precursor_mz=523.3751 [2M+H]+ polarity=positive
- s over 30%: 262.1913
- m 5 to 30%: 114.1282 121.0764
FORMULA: C15H23N3O
FRAGMENTS: 262.1913 C15H24N3O+; 121.0764 C7H9N2+; 114.1282 C7H16N+
SMILES: c1n[nH]c2c1CCC(C(=O)N1CC(CC)(CC)C1)C2
INSTRUMENT: Bruker timsTOF Pro 2
COLLISION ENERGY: stepped 20/40/60 eV
CCS: 243.5
